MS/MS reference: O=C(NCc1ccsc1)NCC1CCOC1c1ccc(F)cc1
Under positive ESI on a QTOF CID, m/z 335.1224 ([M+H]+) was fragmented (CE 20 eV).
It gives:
strong (>30%): 157.0434 [C6H9N2OS+] 161.0768 [C11H10F+] 169.0436
medium (5-30%): 73.0394 [C2H5N2O+] 85.0395 [C3H5N2O+] 97.0107 [C5H5S+] 162.0921 171.0394 179.0871 [C11H12FO+] 335.1228 [C17H20FN2O2S+]
weak (<5%): 112.0210 [C5H6NS+] 119.0859 [C9H11+] 133.0445 [C9H6F+] 135.0606 [C9H8F+] 146.0535 [C10H7F+] 159.0382 205.0971 [C11H13N2O2+]
Collision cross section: 179.4
